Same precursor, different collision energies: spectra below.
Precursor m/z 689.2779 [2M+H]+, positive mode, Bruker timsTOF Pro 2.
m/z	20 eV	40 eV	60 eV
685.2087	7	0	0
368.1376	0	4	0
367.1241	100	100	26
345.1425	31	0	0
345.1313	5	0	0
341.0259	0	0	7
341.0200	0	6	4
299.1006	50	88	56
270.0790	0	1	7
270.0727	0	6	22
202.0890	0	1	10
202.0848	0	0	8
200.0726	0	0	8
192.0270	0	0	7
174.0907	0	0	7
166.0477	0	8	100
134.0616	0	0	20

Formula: C16H19F3N2O3
Structure, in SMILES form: CCOCc1cccc(NC(=O)C2CC(=O)N(CC(F)(F)F)C2)c1
